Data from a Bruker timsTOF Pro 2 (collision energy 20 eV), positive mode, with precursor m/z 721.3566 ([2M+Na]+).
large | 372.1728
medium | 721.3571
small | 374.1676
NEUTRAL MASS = 349.1824
FORMULA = C18H27N3O2S
PRECURSOR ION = C36H54N6NaO4S2+
